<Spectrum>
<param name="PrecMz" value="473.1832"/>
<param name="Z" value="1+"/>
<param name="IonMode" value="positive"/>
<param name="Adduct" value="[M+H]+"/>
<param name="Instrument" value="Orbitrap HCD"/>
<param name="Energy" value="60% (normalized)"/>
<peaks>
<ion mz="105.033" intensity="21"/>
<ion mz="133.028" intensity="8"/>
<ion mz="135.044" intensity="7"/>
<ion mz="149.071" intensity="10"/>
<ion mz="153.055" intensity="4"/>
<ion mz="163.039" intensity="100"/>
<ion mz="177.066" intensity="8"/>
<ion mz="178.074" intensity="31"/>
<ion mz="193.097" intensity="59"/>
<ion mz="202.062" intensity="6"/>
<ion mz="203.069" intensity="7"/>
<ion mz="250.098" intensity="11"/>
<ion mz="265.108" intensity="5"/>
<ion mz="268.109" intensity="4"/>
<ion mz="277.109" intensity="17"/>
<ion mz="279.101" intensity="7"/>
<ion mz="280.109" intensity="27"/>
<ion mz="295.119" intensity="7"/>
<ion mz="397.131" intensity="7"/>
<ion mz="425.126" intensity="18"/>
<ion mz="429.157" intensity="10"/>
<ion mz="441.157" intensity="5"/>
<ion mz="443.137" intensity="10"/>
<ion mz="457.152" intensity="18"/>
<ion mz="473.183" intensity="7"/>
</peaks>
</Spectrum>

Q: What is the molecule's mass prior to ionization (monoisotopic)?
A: 472.1747
Q: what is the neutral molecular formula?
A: C26H24N4O5
Q: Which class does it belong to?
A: Anilides
Q: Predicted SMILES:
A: CNc1nc(-c2cccc(NC(=O)c3ccc(C(=O)OC)cc3)c2)c2cc(OC)c(OC)cc2n1
Q: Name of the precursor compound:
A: Lotamilast
